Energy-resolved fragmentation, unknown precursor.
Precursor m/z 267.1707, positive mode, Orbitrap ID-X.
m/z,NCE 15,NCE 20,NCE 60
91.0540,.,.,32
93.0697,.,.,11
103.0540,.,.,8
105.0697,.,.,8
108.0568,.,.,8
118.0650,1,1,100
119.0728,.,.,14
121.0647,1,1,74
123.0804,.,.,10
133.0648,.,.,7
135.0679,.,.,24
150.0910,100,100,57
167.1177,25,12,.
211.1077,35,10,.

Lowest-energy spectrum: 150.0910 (C9H12NO+) on top. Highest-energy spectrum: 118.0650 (C8H8N+) on top.
1. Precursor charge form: [M+H]+
2. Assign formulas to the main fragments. 211.1077 C10H15N2O3+, 167.1177 C9H15N2O+, 150.0910 C9H12NO+, 135.0679 C8H9NO+, 123.0804 C8H11O+, 121.0647 C8H9O+, 119.0728 C8H9N+, 118.0650 C8H8N+
3. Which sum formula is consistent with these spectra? C14H22N2O3
4. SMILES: COc1ccccc1C(CN)NC(=O)OC(C)(C)C
